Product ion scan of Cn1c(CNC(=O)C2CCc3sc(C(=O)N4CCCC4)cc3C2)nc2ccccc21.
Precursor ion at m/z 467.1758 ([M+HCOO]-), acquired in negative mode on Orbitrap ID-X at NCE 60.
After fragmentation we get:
44.998 100
102.034 3
131.061 43
135.027 21
146.071 4
163.021 14
164.029 3
232.079 3
234.095 49
243.113 2
276.093 7
421.170 2
